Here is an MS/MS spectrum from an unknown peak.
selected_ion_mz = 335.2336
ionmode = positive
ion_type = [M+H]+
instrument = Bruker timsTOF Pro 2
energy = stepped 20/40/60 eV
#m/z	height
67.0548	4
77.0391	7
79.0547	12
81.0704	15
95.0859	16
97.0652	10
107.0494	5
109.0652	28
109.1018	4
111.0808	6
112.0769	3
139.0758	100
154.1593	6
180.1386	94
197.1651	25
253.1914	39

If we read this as [M+H]+, the neutral should be 335.2336 - 1.0073 = 334.2263 Da.
Of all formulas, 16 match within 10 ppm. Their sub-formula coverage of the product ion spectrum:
C12H30N8OS 0.0 ppm, 59%
C19H30N2O3 +2.0 ppm, 99%
C13H31N6O2P +5.1 ppm, 98%
C12H27FN8O2 +6.7 ppm, 96%
Parsimony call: C19H30N2O3 (+2.0 ppm, RDBE 6) beats C13H31N6O2P, which covers the fragments equally but needs more heteroatom kinds.
Explaining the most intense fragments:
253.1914 C14H25N2O2+, loss of C5H6O
197.1651 C11H21N2O+, loss of C8H10O2
180.1386 C11H18NO+, loss of C8H13NO2
139.0758 C8H11O2+, loss of C11H20N2O
109.0652 C7H9O+, loss of C12H22N2O2
Fragment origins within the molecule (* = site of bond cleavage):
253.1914 *C(COC)NC(=O)N1CCC(C2CCCC2)CC1
197.1651 *NC(=O)N1CCC(C2CCCC2)CC1
180.1386 *C(=O)N1CCC(C2CCCC2)CC1
139.0758 *C(COC)c1ccc(C)o1
Answer: 4-cyclopentyl-N-[2-methoxy-1-(5-methylfuran-2-yl)ethyl]piperidine-1-carboxamide; C19H30N2O3; COCC(NC(=O)N1CCC(C2CCCC2)CC1)c1ccc(C)o1
